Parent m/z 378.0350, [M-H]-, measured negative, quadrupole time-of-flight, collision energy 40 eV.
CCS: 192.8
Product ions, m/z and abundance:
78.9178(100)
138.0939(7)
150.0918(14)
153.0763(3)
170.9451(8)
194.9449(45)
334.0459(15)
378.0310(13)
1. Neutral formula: C17H18BrNO4
2. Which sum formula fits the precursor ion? C17H17BrNO4-
3. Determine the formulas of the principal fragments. 334.0459 C16H17BrNO2-, 194.9449 C8H4BrO-, 150.0918 C9H12NO-, 138.0939 C8H12NO-, 78.9178 Br-
4. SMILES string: O=C(O)CCC1CCCN(C(=O)c2cc3cccc(Br)c3o2)C1
